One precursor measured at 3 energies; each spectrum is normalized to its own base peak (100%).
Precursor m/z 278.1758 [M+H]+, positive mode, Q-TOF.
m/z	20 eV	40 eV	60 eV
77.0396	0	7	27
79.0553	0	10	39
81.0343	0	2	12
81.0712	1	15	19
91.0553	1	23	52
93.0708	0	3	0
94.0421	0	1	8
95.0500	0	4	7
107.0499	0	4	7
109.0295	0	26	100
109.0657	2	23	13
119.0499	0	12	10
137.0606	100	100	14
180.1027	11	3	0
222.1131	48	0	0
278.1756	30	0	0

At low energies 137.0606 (C8H9O2+) dominates the spectrum; 109.0295 (C6H5O2+) does so at high energies.
FORMULA: C16H23NO3
SMILES: CC(C)c1ccoc1C(=O)N1CCOCC1CC1CC1
